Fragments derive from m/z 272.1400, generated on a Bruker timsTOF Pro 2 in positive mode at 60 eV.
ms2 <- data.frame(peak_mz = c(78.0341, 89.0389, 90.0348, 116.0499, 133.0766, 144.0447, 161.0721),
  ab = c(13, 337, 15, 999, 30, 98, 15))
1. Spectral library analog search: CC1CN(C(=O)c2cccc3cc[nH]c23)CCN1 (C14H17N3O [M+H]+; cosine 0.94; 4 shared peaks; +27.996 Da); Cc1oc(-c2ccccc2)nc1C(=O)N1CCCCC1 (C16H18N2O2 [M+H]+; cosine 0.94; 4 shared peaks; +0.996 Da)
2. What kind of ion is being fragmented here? [M+H]+
3. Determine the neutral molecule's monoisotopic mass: 271.1321
4. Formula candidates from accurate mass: C9H23Cl2N5 (-1.2 ppm), C15H17N3O2 (+2.4 ppm), C10H18ClN7 (+5.5 ppm), C11H23ClFNO3 (-8.6 ppm); 18 CHNOPSFCl formulas within 10 ppm
5. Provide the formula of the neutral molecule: C15H17N3O2
6. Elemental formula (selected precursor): C15H18N3O2+
7. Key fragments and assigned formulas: 144.0447 C9H6NO+, 116.0499 C8H6N+
8. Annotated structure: C1C(C)C(C(N)=O)CN1C(=O)c1ccc2cc[nH]c2c1
